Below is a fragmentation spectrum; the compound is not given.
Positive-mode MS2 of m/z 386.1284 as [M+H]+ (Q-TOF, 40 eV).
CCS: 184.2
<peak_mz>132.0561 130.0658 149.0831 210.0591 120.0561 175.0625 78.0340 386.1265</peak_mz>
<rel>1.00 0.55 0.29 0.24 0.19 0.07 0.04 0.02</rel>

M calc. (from [M+H]+): 386.1284 - 1.0073 = 385.1211 Da
Filtering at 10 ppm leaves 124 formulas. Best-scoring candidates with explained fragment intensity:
C16H13F2N9O 0.0 ppm, 100%
C19H25Cl2NO3 -0.1 ppm, 100%
C18H19N5O3S +0.7 ppm, 100%
C16H13F2N9O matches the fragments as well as C18H19N5O3S; still, the formula is C18H19N5O3S (+0.7 ppm, RDBE 12).
Reading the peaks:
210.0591 C10H12NO2S+, loss of C8H8N4O
149.0831 C7H9N4+, loss of C11H11NO3S
132.0561 C7H6N3+, loss of C11H14N2O3S
130.0658 C9H8N+, loss of C9H12N4O3S
120.0561 C6H6N3+, loss of C12H14N2O3S
Identified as 2-methanesulfonyl-N-({[1,2,4]triazolo[4,3-a]pyridin-3-yl}methyl)-1,2,3,4-tetrahydroisoquinoline-3-carboxamide (C18H19N5O3S); SMILES: C(=O)(NCc1nnc2ccccn12)C1Cc2ccccc2CN1S(C)(=O)=O
